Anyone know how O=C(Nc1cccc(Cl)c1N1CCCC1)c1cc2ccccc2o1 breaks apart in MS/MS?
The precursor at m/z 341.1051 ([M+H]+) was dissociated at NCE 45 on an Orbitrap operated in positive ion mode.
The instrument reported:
145.0281[100] [C9H5O2+]
195.0683[53] [C10H12ClN2+]
147.0437[38] [C9H7O2+]
131.0488[34]
159.0914[7] [C10H11N2+]
323.0952[6] [C19H16ClN2O+]
153.0211[4] [C7H6ClN2+]
91.0538[3] [C7H7+]
143.0853[3]
341.1052[3] [C19H18ClN2O2+]
181.0163[3] [C8H6ClN2O+]
89.0383[2] [C7H5+]
